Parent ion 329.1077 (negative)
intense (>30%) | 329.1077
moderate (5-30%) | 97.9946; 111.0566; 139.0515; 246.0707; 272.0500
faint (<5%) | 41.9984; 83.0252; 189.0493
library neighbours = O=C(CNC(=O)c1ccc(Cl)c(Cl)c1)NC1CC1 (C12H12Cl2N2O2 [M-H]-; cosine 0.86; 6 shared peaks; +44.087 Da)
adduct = [M-H]-
candidate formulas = C16H18N4O2S (-0.2 ppm), C16H24ClO3P (-0.6 ppm), C11H21F2N2O5P (-1.9 ppm), C13H25ClFO4P (-4.0 ppm); 32 CHNOPSFCl formulas within 5 ppm
formula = C16H18N4O2S
precursor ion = C16H17N4O2S-
groups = amide; thioether; benzene ring; imidazole
smiles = n1(-c2cccc(C(=O)NCC(=O)NCC=C)c2)ccnc1SC
instrument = Orbitrap ID-X
collision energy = NCE 20
